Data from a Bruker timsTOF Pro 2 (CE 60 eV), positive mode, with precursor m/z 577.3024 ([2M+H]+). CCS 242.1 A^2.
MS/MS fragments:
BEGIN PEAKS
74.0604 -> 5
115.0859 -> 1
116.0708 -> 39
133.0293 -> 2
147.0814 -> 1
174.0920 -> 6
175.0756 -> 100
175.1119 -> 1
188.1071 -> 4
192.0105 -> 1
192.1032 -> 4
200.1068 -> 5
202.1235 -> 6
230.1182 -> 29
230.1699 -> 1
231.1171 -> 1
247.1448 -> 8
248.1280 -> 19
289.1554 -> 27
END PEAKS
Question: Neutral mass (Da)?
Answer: 288.1474
Question: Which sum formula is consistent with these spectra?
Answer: C16H20N2O3
Question: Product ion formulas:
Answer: 289.1554 C16H21N2O3+; 247.1448 C14H19N2O2+; 230.1182 C14H16NO2+; 202.1235 C13H16NO+; 200.1068 C13H14NO+; 175.0756 C11H11O2+; 174.0920 C11H12NO+; 74.0604 C3H8NO+
Question: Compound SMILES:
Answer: CC(=O)N1CC(NC(=O)c2ccc3c(c2)CC(C)(C)O3)C1
